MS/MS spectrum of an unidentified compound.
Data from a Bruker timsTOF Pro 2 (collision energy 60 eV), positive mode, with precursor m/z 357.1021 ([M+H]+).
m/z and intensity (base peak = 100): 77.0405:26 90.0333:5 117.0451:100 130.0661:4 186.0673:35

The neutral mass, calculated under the [M+H]+ assumption, is 357.1021 - 1.0073 = 356.0948 Da.
Formula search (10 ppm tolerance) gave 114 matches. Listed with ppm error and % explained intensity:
C17H13F5N2O +0.1 ppm, 100%
C10H16N10OS2 -0.5 ppm, 100%
C15H10F2N8O +0.7 ppm, 100%
C17H16N4O3S +1.4 ppm, 100%
C20H12F4N2 +3.3 ppm, 100%
Fragment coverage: C17H16N4O3S equals C20H12F4N2. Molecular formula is C17H16N4O3S (+1.4 ppm, RDBE 12).
Fragments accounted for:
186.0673 C10H8N3O+, loss of C7H9NO2S
90.0333 C6H4N+, loss of C11H13N3O3S
Portions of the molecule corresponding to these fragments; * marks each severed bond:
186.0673 *C(=O)c1nn(-c2ccccc2)nc1C
90.0333 *Nc1cccc(*)c1
Here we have N-(3-methanesulfonylphenyl)-5-methyl-2-phenyl-2H-1,2,3-triazole-4-carboxamide, C17H16N4O3S, whose SMILES is O=S(C)(=O)c1cccc(NC(=O)c2nn(-c3ccccc3)nc2C)c1.
